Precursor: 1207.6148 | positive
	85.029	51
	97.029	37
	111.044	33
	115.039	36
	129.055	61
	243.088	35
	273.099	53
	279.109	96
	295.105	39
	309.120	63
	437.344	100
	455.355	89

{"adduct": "[M+H]+", "neutral_mass": "1206.6033", "formula": "C58H94O26", "precursor_ion": "C58H95O26+", "smiles": "CC1OC(OC2C(OC3CCC4(C)C(CCC5(C)C4CC=C4C6CC(C)(C)CCC6(C(=O)OC6OC(CO)C(OC7OC(CO)C(O)C(O)C7O)C(O)C6O)CCC45C)C3(C)CO)OCC(O)C2OC2OCC(O)C(O)C2O)C(O)C(O)C1O", "name": "Fulvotomentoside A", "instrument": "Orbitrap ID-X", "collision_energy": "20% (normalized)"}
